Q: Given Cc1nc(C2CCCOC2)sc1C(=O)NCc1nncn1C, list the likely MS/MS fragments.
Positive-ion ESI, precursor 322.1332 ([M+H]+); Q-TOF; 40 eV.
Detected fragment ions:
(96.056, 7) C4H6N3+
(110.060, 7)
(113.042, 6)
(124.022, 5) C6H6NS+
(126.001, 14) C5H4NOS+
(126.038, 4) C6H8NS+
(138.038, 12) C7H8NS+
(138.092, 9)
(150.038, 8) C8H8NS+
(152.017, 30) C7H6NOS+
(152.053, 45) C8H10NS+
(166.033, 15) C8H8NOS+
(178.032, 11) C9H8NOS+
(180.049, 5) C9H10NOS+
(182.064, 87) C9H12NOS+
(210.059, 100) C10H12NO2S+
(239.086, 7) C11H15N2O2S+
